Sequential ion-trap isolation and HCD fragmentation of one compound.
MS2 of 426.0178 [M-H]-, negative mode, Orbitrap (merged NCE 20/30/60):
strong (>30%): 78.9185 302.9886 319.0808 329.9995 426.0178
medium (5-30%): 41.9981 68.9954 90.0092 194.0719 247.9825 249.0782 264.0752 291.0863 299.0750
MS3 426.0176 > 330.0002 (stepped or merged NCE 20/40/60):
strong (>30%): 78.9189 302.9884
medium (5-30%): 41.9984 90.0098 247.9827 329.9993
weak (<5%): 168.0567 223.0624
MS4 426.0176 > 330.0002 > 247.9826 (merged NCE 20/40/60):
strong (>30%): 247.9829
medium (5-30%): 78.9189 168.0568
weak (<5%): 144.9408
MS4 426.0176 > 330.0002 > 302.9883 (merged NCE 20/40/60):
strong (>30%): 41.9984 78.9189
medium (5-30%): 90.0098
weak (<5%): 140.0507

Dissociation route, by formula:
C16H12BrF3N5O- -(C3H3F3)-> C13H9BrN5O- -(C3H2N2O)-> C10H7BrN3-
C16H12BrF3N5O- -(C3H3F3)-> C13H9BrN5O- -(CHN)-> C12H8BrN4O-
What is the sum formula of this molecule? C16H13BrF3N5O
Give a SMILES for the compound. FC(F)(F)C1CC(c2ccccc2)Nc2c(Br)c(C(=O)NCC#N)nn21
